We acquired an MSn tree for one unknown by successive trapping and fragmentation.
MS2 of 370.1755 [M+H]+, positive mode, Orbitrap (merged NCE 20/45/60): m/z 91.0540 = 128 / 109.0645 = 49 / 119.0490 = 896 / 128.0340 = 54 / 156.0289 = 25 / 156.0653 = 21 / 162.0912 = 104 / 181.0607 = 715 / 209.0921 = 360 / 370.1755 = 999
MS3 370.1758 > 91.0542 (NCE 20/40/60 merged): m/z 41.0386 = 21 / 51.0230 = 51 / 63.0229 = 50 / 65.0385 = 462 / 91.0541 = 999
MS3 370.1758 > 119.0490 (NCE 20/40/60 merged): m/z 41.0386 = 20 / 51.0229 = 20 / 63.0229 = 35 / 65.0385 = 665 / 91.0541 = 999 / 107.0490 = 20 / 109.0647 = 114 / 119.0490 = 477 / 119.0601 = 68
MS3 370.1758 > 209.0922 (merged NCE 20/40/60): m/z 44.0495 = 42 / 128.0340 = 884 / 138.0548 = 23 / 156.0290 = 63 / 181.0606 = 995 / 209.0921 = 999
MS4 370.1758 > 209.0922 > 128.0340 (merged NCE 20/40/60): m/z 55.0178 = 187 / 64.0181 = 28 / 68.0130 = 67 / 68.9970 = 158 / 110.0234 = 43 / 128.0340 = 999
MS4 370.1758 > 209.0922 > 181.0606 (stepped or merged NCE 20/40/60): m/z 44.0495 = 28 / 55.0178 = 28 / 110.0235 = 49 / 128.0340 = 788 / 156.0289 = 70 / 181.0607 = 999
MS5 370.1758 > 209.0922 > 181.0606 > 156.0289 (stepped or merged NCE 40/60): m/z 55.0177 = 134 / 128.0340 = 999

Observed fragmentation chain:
C20H24N3O4+ -(C13H17N3O4)-> C7H7+
C20H24N3O4+ -(C12H17N3O3)-> C8H7O+
C20H24N3O4+ -(C10H11NO)-> C10H13N2O3+ -(C2H4)-> C8H9N2O3+
FORMULA	C20H23N3O4
SMILES	CCOc1cn2c(cc1=O)C(=O)N(CCNC(=O)c1ccccc1C)CC2
